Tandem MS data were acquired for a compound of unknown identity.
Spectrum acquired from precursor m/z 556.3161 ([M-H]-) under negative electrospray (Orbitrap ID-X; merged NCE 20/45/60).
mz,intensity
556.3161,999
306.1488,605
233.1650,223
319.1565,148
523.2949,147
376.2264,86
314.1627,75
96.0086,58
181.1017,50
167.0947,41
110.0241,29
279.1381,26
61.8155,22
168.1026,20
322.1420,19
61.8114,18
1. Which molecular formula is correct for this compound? C34H43N3O4
2. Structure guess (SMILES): Cc1cc(CCCC(CC(=O)NO)C(=O)NC(C(=O)NC(C)c2ccccc2)C(C)(C)C)ccc1-c1ccccc1
